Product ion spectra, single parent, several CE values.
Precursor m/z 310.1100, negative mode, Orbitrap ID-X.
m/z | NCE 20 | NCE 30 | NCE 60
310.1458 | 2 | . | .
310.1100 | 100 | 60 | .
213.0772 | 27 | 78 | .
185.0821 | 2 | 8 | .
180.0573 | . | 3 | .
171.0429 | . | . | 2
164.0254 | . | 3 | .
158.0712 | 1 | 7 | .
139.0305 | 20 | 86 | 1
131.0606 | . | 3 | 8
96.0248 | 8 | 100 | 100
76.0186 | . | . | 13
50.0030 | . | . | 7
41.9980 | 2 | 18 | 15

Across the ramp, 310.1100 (C16H13FN5O-) is the base peak at the low end and 96.0248 (C5H3FN-) at the high end.
Which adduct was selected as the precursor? [M-H]-
Annotated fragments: 213.0772 C11H9N4O-; 96.0248 C5H3FN-; 76.0186 C5H2N-; 41.9980 CNO-
State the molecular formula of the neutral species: C16H14FN5O
Structure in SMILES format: c1(-c2cnn(C)c2)ncccc1CNC(=O)c1cncc(F)c1
